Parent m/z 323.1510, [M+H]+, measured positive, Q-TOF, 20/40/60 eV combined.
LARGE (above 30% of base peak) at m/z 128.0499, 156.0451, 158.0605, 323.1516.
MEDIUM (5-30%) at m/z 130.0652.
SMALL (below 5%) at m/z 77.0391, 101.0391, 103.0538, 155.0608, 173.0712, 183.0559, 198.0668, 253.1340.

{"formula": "C18H18N4O2", "name": "5-[2-(1,2,4-oxadiazol-3-yl)azepane-1-carbonyl]quinoline", "smiles": "O=C(c1cccc2ncccc12)N1CCCCCC1c1ncon1"}
